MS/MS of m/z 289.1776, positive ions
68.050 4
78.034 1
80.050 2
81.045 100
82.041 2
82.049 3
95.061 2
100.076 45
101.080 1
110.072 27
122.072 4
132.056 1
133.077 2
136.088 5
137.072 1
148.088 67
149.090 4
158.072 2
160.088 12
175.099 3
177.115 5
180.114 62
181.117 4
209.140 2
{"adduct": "[M+H]+", "formula": "C14H20N6O", "groups": "methoxy, tertiary amine, pyrrolidine, pyrazole", "smiles": "COC1CC(c2nc(C3CC3)n[nH]2)N(Cc2ccn[nH]2)C1", "instrument": "Bruker timsTOF Pro 2", "collision_energy": "40 eV", "ccs": "168.5"}
